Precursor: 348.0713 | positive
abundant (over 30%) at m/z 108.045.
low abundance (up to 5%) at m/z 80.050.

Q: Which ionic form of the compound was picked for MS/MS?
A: [M+H]+
Q: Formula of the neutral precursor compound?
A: C16H18BrN3O
Q: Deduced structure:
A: Cc1[nH]ccc1C(=O)NC1CCN(c2ccc(Br)cc2)C1
Q: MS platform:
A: Bruker timsTOF Pro 2
Q: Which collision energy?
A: 40 eV
Q: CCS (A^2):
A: 176.9
